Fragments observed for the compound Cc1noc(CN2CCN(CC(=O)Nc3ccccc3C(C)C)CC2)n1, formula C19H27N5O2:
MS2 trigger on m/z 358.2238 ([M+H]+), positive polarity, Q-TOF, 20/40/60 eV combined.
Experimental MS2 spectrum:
70.066	57	C4H8N+
82.066	97	C5H8N+
83.061	150	C4H7N2+
97.077	189	C5H9N2+
98.084	714	C5H10N2+
111.092	807	C6H11N2+
148.113	65	C10H14N+
174.092	125	C11H12NO+
195.125	388	C9H15N4O+
200.107	39	C13H14NO+
274.192	999	C16H24N3O+
358.225	777	C19H28N5O2+
